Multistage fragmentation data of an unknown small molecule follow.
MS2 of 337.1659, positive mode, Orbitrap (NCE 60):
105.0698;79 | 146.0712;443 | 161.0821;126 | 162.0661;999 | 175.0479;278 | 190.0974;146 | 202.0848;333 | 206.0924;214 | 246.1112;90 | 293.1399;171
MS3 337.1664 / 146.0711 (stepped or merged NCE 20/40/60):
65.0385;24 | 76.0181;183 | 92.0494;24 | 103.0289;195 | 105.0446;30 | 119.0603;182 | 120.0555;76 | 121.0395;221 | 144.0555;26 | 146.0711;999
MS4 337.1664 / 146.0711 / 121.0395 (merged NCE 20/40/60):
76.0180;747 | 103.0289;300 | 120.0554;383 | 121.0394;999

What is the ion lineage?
C19H21N4O2+, minus C11H13NO2 gives C8H8N3+
{"adduct": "[M+H]+", "formula": "C19H20N4O2", "smiles": "c1ccc(CCc2nc(-c3ccnc(N4CCOCC4)c3)no2)cc1", "name": "4-{4-[5-(2-PHENYLETHYL)-1,2,4-OXADIAZOL-3-YL]PYRIDIN-2-YL}MORPHOLINE"}
